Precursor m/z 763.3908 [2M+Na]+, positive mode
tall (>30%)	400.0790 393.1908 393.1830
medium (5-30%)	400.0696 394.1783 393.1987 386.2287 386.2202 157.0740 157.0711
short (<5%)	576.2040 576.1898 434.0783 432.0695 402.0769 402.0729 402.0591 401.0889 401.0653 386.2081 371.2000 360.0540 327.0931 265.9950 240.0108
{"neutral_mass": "370.2005", "formula": "C20H26N4O3", "fragments": "393.1908 C20H26N4NaO3+, 157.0740 C8H10N2Na+", "smiles": "CCCCC(Nc1ccc2c(c1)CCCC(=O)N2)C(=O)Nc1cc(C)on1", "instrument": "Bruker timsTOF Pro 2", "collision_energy": "40 eV", "ccs": "285.6"}
